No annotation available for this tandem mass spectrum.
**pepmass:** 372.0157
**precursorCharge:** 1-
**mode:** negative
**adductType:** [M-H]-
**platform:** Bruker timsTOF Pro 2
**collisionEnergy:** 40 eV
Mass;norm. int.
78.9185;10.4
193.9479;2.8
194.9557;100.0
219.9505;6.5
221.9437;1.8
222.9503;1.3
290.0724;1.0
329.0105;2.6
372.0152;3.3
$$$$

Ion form [M-H]-; neutral M computed as 372.0157 + 1.0073 = 373.0230.
The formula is C17H13BrFN3O (+1.0 ppm, RDBE 12).
Fragments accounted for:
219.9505 C8H3BrN3-, loss of C9H9FO
194.9557 C7H4BrN2-, loss of C10H8FNO
78.9185 Br-, loss of C17H12FN3O; bromide
Q: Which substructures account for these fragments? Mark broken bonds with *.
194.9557 *c1c[nH]c2ncc(Br)cc12
Best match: O=C(NC1CC1c1ccc(F)cc1)c1c[nH]c2ncc(Br)cc12 [C17H13BrFN3O]
